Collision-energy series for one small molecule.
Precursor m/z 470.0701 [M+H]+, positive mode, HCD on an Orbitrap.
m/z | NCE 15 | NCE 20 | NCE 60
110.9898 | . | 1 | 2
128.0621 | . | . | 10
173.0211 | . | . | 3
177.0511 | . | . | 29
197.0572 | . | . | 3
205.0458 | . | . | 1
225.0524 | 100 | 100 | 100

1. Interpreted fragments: 225.0524 C12H8F3O+; 177.0511 C11H7F2+
2. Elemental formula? C21H18F3NO4S2
3. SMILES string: O=C(c1cccs1)N(Cc1ccc(-c2cccc(C(F)(F)F)c2)o1)C1CCS(=O)(=O)C1
